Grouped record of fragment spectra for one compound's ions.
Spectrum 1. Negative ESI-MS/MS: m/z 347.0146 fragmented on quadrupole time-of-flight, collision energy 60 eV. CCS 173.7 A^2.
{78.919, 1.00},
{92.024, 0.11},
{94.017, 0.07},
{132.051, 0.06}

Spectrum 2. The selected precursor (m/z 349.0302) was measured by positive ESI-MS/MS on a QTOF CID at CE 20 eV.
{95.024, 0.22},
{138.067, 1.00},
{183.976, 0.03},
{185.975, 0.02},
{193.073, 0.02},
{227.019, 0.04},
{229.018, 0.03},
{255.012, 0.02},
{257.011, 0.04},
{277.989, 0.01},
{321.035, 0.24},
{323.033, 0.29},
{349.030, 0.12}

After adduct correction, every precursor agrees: 348.0219 from 347.0146 as [M-H]-, 348.0229 from 349.0302 as [M+H]+.
Formula: C14H13BrN4O2
Fragments: from the [M-H]- precursor, 94.017 C4H2N2O-; 92.024 C4H2N3-; 78.919 Br-
Smiles: C1(c2ccccc2Br)C(=O)NCCN1C(=O)c1cn[nH]c1
